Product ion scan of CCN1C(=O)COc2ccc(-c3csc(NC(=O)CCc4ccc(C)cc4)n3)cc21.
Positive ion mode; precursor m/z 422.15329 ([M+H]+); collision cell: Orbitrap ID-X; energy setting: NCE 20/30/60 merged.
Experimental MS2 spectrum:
m/e | rel. int. | label
276.07977 | 100 | C13H14N3O2S+
422.15329 | 20 | C23H24N3O3S+
248.04837 | 15 | C11H10N3O2S+
105.06950 | 10 | C8H9+
234.05839 | 4 | 
119.08515 | 4 | C9H11+
149.00520 | 3 | 
249.06862 | 3 | 
220.05359 | 3 | C10H10N3OS+
178.03181 | 3 | 
206.02664 | 3 | 
161.07056 | 3 | 
